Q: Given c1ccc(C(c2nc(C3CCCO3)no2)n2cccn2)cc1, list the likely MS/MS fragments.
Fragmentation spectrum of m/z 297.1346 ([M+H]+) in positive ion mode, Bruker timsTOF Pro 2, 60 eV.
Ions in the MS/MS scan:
71.0504 100 C4H7O+
77.0401 28 C6H5+
78.0355 7
79.0551 9 C6H7+
91.0526 6
104.0502 59
106.0658 8
128.0608 6
129.0547 6
130.0640 12
131.0602 6 C8H7N2+
